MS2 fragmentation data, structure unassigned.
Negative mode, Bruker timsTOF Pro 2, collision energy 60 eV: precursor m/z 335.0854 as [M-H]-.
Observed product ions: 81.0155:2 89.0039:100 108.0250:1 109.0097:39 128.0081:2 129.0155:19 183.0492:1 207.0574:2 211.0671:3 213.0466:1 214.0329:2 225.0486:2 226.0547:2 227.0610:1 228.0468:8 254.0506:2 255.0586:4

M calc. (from [M-H]-): 335.0854 + 1.0073 = 336.0927 Da
Accurate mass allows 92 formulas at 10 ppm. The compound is C16H14F2N2O4 (+1.5 ppm, 10 rings plus double bonds).
Explaining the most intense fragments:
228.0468 C13H7FNO2-, loss of C3H6FNO2
129.0155 C6H3F2O-, loss of C10H10N2O3
109.0097 C6H2FO-, loss of C10H11FN2O3
For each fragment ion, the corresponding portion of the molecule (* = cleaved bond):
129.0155 *c1c(F)ccc(O)c1F
Name: methyl N-[4-(2,6-difluoro-3-hydroxybenzamido)phenyl]-N-methylcarbamate; Formula: C16H14F2N2O4; SMILES: COC(=O)N(C)c1ccc(NC(=O)c2c(F)ccc(O)c2F)cc1
